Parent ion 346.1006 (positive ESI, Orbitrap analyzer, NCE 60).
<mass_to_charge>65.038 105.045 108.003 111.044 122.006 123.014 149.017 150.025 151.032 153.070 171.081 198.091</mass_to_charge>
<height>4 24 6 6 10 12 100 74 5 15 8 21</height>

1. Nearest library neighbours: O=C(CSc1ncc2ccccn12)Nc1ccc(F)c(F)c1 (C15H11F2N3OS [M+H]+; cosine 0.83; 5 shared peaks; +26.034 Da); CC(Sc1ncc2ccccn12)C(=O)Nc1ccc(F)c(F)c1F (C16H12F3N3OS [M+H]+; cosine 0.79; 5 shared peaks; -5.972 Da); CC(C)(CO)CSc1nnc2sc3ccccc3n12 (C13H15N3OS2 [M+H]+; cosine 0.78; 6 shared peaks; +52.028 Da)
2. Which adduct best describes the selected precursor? [M+H]+
3. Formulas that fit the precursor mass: C20H15N3OS (-0.8 ppm), C14H14F3N3O4 (-0.9 ppm), C11H21ClFN3O4S (+2.3 ppm); 43 CHNOPSFCl formulas within 5 ppm
4. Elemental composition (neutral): C20H15N3OS
5. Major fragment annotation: 198.091 C13H12NO+, 153.070 C12H9+, 150.025 C7H6N2S+, 149.017 C7H5N2S+, 105.045 C6H5N2+
6. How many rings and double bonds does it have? 15
7. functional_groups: benzene ring; thiazole
8. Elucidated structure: C(=NNc1nc2ccccc2s1)c1cccc(Oc2ccccc2)c1
